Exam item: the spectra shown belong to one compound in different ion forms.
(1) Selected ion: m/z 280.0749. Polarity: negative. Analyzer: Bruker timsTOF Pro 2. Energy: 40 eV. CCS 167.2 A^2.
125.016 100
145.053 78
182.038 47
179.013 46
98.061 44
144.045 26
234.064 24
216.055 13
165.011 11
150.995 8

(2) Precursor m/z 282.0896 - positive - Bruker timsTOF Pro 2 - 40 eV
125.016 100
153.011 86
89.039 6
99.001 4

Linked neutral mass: 281.0822 from 280.0749 as [M-H]-; 281.0823 from 282.0896 as [M+H]+
{"formula": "C14H16ClNO3", "fragments": "from the [M-H]- precursor, 182.038 C9H9ClNO-; 145.053 C9H7NO-; 144.045 C9H6NO-; 125.016 C7H6Cl-; 98.061 C5H8NO-", "smiles": "Cc1c(Cl)cccc1C(=O)N(CC(=O)O)CC1CC1"}
